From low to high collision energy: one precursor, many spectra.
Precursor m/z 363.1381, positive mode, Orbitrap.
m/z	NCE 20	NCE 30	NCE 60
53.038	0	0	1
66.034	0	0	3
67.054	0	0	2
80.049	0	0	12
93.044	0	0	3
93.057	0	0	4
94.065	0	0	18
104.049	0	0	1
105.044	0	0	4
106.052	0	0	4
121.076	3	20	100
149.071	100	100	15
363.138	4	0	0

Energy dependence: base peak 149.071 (C8H9N2O+) at low CE -> 121.076 (C7H9N2+) at high CE.
- Identify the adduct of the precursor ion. [M+H]+
- Peak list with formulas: 149.071 C8H9N2O+, 121.076 C7H9N2+, 80.049 C5H6N+
- Which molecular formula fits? C18H20ClFN4O
- Deduced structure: Cn1ncc(C(=O)NC2CCN(c3ccc(Cl)c(F)c3)C2)c1C1CC1
